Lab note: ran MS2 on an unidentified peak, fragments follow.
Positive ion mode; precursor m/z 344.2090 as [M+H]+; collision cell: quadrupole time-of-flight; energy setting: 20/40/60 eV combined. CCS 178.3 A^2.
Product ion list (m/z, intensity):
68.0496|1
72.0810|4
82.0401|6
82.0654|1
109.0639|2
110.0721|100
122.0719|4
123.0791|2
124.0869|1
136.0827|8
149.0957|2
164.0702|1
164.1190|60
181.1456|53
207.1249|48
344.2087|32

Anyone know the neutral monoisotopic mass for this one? 343.2008. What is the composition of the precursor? C18H26N5O2+. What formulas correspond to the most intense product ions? 207.1249 C10H15N4O+; 181.1456 C9H17N4+; 164.1190 C9H14N3+; 110.0721 C5H8N3+; 82.0401 C3H4N3+. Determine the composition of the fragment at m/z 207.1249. C10H15N4O+. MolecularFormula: C18H25N5O2. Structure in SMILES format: CC(C)C(NC(=O)NCCOc1ccccc1)c1nnc2n1CCC2.
